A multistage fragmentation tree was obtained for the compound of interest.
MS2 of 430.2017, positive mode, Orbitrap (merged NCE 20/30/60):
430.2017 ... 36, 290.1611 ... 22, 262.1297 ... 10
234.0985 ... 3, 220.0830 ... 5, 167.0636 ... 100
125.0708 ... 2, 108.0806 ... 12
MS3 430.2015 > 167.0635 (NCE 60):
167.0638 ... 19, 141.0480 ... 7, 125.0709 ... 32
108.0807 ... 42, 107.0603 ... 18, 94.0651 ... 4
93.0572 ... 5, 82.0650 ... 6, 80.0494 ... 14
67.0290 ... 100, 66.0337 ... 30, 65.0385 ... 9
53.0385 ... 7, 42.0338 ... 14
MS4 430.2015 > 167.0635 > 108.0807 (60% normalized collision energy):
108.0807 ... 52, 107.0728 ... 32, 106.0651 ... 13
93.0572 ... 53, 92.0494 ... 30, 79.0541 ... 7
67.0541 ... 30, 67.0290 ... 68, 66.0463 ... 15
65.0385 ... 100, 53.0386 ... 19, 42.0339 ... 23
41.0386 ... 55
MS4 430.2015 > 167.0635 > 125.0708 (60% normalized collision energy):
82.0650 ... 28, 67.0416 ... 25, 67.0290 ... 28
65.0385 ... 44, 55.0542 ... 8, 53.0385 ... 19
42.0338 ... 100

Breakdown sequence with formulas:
C20H28N7O2S+ -(C12H17N5O2)-> C8H11N2S+ -(CHNS)-> C7H10N+
Adduct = [M+H]+
Formula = C20H27N7O2S
Smiles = Cc1cc(C)nc(SCCn2c(N3CCC(C)CC3)nc3c2c(=O)[nH]c(=O)n3C)n1
